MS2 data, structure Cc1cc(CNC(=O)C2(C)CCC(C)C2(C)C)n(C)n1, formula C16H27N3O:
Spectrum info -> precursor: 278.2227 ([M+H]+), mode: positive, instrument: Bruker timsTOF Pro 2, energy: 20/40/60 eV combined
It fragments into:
strong (>30%): 109.077 [C6H9N2+] 278.223 [C16H28N3O+]
medium (5-30%): 97.077 [C5H9N2+] 125.133 [C9H17+]
weak (<5%): 69.070 [C5H9+] 83.086 [C6H11+]
